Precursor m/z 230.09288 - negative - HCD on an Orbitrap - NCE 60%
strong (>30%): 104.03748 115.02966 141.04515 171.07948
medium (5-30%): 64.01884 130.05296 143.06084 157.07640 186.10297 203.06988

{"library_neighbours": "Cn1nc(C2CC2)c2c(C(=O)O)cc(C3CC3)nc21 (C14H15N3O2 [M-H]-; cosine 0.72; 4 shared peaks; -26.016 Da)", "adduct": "[M-H]-", "candidate_formulas": "C9H17ClF3N (0.0 ppm), C7H14ClN7 (+1.0 ppm), C12H13N3O2 (-2.7 ppm), C7H13F4N3O (+2.9 ppm)", "formula": "C12H13N3O2", "neutral_losses": "CO2 (carbon dioxide) to 186.10297", "smiles": "OC(=O)c1cc(C2CC2)nc2c1c(C)nn2C"}
